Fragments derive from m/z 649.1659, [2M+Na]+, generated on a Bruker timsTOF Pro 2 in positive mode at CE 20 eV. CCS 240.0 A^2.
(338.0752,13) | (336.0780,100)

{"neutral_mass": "313.0881", "formula": "C15H17ClFNO3", "precursor_ion": "C30H34Cl2F2N2NaO6+", "rdbe": "7"}
